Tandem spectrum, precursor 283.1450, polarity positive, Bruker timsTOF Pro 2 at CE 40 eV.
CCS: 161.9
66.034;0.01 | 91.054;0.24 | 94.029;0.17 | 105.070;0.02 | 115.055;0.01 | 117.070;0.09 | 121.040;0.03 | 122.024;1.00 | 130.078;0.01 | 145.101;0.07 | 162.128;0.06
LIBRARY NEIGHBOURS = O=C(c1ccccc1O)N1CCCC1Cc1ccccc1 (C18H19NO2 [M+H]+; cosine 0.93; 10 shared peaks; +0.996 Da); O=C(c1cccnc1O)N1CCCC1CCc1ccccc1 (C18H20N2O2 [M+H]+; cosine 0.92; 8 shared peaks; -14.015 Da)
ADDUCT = [M+H]+
FORMULA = C17H18N2O2
FRAGMENTS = 162.128 C11H16N+, 145.101 C11H13+, 122.024 C6H4NO2+, 117.070 C9H9+, 94.029 C5H4NO+, 91.054 C7H7+
DIAGNOSTIC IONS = 91.054 = benzyl/tropylium
SMILES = O=C(c1cccnc1O)N1CCCC1Cc1ccccc1
